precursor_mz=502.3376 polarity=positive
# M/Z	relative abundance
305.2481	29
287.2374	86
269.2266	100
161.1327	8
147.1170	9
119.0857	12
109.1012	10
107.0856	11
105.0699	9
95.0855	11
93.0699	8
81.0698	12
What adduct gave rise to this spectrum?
[M+NH4]+
What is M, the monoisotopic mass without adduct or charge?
484.3036
Assigned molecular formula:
C26H44O8
MS2 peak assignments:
305.2481 C20H33O2+; 287.2374 C20H31O+; 269.2266 C20H29+; 119.0857 C9H11+; 81.0698 C6H9+
NP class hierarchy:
Terpenoids > Diterpenoids > Labdane diterpenoids
Top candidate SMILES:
C=C1C(OC2OC(CO)C(O)C(O)C2O)CC2C(C)(C)C(O)CCC2(C)C1CCC(C)=CCO
Natural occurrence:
Acanthospermum hispidum
MS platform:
Orbitrap ID-X
Energy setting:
stepped or merged NCE 15/20/60
